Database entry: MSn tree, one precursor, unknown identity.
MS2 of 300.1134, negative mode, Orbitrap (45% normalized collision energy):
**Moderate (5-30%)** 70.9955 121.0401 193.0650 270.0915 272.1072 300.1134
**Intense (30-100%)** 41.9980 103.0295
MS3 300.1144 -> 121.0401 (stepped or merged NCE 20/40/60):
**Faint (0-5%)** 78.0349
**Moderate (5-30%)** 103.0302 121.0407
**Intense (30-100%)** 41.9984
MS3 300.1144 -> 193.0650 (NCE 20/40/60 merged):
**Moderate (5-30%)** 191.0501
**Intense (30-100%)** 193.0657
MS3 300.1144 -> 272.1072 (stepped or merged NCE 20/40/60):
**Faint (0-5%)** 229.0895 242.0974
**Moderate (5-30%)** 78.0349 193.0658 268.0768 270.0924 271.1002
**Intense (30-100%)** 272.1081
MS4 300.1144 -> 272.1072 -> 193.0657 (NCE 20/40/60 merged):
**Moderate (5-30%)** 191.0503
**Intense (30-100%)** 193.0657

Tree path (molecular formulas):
C19H14N3O- -(C13H9N)-> C6H5N2O-
C19H14N3O- -(N2)-> C19H14NO-
{"adduct": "[M-H]-", "formula": "C19H15N3O", "smiles": "O=C(NN=Cc1ccc2c3c(cccc13)CC2)c1cccnc1"}
